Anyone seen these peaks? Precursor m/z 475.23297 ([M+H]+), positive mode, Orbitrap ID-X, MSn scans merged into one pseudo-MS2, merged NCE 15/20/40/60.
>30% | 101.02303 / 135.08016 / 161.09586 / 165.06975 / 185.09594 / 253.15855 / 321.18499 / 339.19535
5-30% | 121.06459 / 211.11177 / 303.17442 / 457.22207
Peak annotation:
339.19535 C22H27O3+; 321.18499 C22H25O2+; 253.15855 C18H21O+; 185.09594 C13H13O+; 165.06975 C13H9+; 161.09586 C11H13O+; 135.08016 C9H11O+; 101.02303 C4H5O3+
Which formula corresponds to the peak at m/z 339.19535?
C22H27O3+
Anyone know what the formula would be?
C26H34O8
What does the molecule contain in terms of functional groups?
carboxylic acid, ester, ketone, alcohol, steroid-type tetracycle
Proposed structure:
CC1CC2C(C(O)CC3(C)C2CCC3(O)C(=O)COC(=O)CCC(=O)O)C2(C)C=CC(=O)C=C12
What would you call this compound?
Methylprednisolone hemisuccinate
